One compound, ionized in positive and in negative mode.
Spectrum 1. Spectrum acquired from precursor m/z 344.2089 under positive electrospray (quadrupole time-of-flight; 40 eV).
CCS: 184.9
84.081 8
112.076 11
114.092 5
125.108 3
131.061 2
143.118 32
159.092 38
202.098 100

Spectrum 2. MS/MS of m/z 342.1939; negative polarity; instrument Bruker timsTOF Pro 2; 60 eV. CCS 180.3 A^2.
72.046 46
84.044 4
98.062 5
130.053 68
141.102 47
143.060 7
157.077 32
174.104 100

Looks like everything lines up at 343.2016 from 344.2089 as [M+H]+, 343.2012 from 342.1939 as [M-H]- neutral.
FORMULA: C18H25N5O2
FRAGMENTS: from the [M-H]- precursor, 174.104 C10H12N3-, 157.077 C10H9N2-, 141.102 C7H13N2O-, 130.053 C8H6N2-, 72.046 C3H6NO-
SMILES: CNC(=O)C1CCCN(C(=O)NCCCc2nc3ccccc3[nH]2)C1
